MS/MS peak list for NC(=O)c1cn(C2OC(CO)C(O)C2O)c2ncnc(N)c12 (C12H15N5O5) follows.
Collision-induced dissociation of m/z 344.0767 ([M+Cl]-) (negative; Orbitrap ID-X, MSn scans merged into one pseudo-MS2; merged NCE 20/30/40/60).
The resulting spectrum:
Dominant [30-100%]: m/z 133.0520	159.0311	176.0576
Intermediate [5-30%]: m/z 77.0145	91.0301	106.0411	131.0363	158.0471	308.1010	344.0779
Minor [0-5%]: m/z 50.0035	116.0255
